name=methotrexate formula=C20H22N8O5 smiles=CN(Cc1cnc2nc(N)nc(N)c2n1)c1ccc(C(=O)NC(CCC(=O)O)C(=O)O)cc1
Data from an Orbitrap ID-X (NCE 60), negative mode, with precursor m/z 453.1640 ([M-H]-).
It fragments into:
mz,intensity,formula
174.0650,999,
132.0435,991,C5H8O4-
191.1182,500,C11H15N2O-
106.0657,446,C7H8N-
149.0712,420,
150.0552,262,
161.0713,253,C9H9N2O-
157.0385,140,C6H7NO4-
133.0519,138,
235.1080,116,C12H15N2O3-
217.0973,109,C12H13N2O2-
175.0725,103,
